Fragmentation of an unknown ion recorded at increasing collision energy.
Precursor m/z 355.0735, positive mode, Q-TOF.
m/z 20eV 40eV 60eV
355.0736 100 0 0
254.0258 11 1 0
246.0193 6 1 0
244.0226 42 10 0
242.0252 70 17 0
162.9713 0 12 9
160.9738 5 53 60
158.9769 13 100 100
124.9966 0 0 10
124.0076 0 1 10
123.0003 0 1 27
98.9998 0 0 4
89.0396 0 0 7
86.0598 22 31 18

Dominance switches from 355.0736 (C15H17Cl2N4O2+) to 158.9769 (C7H5Cl2+) across the collision energy range.
State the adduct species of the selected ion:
[M+H]+
Assigned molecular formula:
C15H16Cl2N4O2
Annotated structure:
O=C(Nc1ccnn1Cc1cccc(Cl)c1Cl)C1CNCCO1
Record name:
N-{1-[(2,3-dichlorophenyl)methyl]-1H-pyrazol-5-yl}morpholine-2-carboxamide
